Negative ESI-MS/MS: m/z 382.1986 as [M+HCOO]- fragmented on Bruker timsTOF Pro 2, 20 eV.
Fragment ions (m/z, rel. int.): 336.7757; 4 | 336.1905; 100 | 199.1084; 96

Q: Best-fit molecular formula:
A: C17H27N3O4
Q: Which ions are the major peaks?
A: 336.1905 C17H26N3O4-; 199.1084 C9H15N2O3-
Q: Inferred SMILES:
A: CCc1noc(CC)c1CNC(=O)CN1CCCCC(OC)C1=O
